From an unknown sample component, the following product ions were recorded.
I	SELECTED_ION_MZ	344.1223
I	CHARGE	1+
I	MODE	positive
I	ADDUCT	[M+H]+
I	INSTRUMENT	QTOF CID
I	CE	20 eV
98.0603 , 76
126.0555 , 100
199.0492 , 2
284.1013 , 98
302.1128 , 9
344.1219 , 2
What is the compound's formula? C15H16F3N3O3
Structure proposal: CC(=O)Nc1ccc(C(F)(F)F)cc1NC(=O)CN1CCCC1=O
